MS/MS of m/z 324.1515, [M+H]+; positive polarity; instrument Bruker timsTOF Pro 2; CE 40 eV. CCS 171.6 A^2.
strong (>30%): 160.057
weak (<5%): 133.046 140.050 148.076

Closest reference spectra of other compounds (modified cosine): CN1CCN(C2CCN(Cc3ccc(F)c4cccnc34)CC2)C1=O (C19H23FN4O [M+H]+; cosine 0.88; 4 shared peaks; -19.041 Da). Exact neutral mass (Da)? 323.1434. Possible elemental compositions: C8H21ClF3N7O (-1.8 ppm), C17H23FNO2P (-2.5 ppm), C19H18FN3O (+2.6 ppm), C9H22N7O4P (-8.9 ppm); 37 CHNOPSFCl formulas within 10 ppm. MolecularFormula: C19H18FN3O. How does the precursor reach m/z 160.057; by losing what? C9H12N2O. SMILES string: NC(=O)c1cccc(CCNCc2cc(F)cc3cccnc23)c1. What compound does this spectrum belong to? 3-(2-{[(6-fluoroquinolin-8-yl)methyl]amino}ethyl)benzamide.
